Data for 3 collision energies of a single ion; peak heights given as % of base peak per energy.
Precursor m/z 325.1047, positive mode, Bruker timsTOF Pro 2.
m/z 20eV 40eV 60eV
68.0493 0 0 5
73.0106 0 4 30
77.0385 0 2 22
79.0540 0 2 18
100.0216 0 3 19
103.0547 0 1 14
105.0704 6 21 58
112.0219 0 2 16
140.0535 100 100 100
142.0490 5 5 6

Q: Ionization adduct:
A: [M+H]+
Q: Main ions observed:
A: 140.0535 C7H10NS+; 105.0704 C8H9+; 103.0547 C8H7+; 100.0216 C4H6NS+; 79.0540 C6H7+; 77.0385 C6H5+
Q: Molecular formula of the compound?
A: C15H20N2O2S2
Q: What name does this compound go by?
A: N-[2-(4-methyl-1,3-thiazol-2-yl)propan-2-yl]-1-(3-methylphenyl)methanesulfonamide
Q: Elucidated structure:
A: Cc1cccc(CS(=O)(=O)NC(C)(C)c2nc(C)cs2)c1
